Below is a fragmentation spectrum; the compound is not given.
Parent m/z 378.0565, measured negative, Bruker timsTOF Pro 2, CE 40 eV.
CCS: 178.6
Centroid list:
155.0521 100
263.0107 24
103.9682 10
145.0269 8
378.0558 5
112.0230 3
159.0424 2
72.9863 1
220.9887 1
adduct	[M-H]-
precursor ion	C14H15F3N3O2S2-
fragments	145.0269 C7H4F3-
formula	C14H16F3N3O2S2
rdbe	7
smiles	CC(C)(C)c1nnc(NS(=O)(=O)Cc2ccccc2C(F)(F)F)s1
